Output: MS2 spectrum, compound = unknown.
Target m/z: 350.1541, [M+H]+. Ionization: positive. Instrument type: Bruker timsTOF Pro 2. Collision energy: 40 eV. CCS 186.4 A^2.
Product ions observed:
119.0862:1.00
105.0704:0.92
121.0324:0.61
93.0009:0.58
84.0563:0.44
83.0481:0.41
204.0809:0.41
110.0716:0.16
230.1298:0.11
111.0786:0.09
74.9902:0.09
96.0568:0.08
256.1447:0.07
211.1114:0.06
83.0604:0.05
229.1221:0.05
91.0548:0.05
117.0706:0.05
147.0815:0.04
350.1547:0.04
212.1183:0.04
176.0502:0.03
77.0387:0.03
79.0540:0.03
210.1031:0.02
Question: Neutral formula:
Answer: C17H23N3O3S
Question: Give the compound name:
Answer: N-{1-[2-(ethanesulfonyl)ethyl]-1H-pyrazol-4-yl}-3-(3-methylphenyl)propanamide
Question: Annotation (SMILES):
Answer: CCS(=O)(=O)CCn1cc(NC(=O)CCc2cccc(C)c2)cn1
